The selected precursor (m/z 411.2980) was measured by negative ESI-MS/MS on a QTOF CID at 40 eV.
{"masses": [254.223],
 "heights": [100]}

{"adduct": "[M+HCOO]-", "neutral_mass": "366.2995", "formula": "C20H38N4O2", "fragments": "254.223 C14H28N3O-", "smiles": "CCCN(CC)CC(C)NC(=O)C1CCCN(C(=O)NC2CCCC2)C1"}
